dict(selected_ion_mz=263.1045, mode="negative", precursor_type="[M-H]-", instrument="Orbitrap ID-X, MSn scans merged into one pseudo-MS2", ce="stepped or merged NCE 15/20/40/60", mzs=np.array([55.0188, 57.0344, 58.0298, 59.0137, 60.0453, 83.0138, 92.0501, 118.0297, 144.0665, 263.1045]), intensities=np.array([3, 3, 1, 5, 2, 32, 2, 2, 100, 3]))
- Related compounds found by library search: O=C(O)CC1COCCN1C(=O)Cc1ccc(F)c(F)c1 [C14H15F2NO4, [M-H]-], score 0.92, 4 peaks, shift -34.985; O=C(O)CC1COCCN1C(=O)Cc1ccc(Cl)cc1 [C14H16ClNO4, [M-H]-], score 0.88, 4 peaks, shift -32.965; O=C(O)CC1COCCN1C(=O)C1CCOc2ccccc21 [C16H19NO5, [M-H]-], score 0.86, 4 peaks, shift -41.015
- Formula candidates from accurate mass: C14H12N6 (-2.2 ppm), C13H16N2O4 (+2.9 ppm), C16H15F3 (-3.1 ppm), C11H21O5P (-3.3 ppm), C11H21FN2S2 (-4.7 ppm); 9 CHNOPSFCl formulas within 5 ppm
- Identify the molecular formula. C13H16N2O4
- What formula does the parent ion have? C13H15N2O4-
- Top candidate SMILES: C1CN(C(=O)Cc2ccncc2)C(CC(=O)O)CO1
